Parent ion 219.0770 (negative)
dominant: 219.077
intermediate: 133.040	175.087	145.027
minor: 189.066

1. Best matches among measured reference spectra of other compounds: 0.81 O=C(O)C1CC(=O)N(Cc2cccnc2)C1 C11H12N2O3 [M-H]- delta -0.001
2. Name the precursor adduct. [M-H]-
3. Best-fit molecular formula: C11H12N2O3
4. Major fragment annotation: 189.066 C10H9N2O2-, 175.087 C10H11N2O-, 133.040 C7H5N2O-
5. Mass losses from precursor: CH2O (formaldehyde) to 189.066; CO2 (carbon dioxide) to 175.087
6. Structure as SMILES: O=C(O)C1CC(=O)N(Cc2ccccn2)C1
7. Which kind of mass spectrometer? Orbitrap ID-X
8. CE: NCE 20%
